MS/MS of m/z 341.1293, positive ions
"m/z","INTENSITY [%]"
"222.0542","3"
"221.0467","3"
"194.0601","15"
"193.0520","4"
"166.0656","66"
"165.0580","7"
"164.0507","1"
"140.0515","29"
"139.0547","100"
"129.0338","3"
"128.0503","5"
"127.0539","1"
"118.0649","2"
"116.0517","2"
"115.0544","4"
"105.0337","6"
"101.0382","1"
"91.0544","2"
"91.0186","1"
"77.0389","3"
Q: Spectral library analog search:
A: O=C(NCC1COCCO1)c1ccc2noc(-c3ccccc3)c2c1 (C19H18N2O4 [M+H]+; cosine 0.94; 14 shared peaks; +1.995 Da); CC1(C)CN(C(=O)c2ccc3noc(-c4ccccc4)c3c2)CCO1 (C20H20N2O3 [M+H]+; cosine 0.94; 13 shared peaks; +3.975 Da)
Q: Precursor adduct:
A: [M+H]+
Q: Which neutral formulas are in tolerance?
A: C10H19F2N6O3P (-1.2 ppm), C22H16N2O2 (+2.5 ppm), C14H17F5N2O2 (+3.0 ppm), C19H20ClF3 (+4.3 ppm); 71 CHNOPSFCl formulas within 10 ppm
Q: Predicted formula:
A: C22H16N2O2
Q: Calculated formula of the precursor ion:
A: C22H17N2O2+
Q: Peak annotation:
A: 222.0542 C14H8NO2+; 194.0601 C13H8NO+; 193.0520 C13H7NO+; 166.0656 C12H8N+; 165.0580 C12H7N+; 129.0338 C9H5O+; 128.0503 C9H6N+; 105.0337 C7H5O+
Q: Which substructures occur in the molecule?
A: amide, benzene ring
Q: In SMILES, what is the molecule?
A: O=C(c1ccc2noc(-c3ccccc3)c2c1)N1CCc2ccccc21
Q: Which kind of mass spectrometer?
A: Bruker timsTOF Pro 2
Q: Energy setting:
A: 60 eV
Q: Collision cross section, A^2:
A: 184.2
